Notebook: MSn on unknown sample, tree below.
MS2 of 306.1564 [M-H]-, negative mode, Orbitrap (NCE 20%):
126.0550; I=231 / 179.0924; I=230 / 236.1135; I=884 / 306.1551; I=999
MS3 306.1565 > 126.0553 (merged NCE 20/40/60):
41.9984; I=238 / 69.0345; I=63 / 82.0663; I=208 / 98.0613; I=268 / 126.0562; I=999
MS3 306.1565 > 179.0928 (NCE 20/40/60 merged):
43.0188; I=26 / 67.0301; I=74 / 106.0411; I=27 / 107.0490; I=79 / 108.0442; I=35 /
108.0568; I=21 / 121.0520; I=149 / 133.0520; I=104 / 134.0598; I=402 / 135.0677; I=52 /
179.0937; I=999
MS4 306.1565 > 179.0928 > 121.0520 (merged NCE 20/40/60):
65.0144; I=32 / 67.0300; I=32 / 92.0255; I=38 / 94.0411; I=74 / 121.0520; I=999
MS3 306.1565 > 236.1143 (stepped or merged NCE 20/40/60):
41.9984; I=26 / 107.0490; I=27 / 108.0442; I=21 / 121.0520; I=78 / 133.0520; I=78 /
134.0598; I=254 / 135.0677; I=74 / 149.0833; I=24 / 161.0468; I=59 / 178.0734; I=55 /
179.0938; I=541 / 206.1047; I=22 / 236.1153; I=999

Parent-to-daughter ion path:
C14H20N5O3- -(C8H12N4O)-> C6H8NO2-
C14H20N5O3- -(C6H9NO2)-> C8H11N4O- -(C3H6O)-> C5H5N4-
C14H20N5O3- -(C4H6O)-> C10H14N5O2-
{"formula": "C14H21N5O3", "smiles": "CCCC(=O)NCC(=O)Nc1cnc(N2CCOCC2)nc1"}
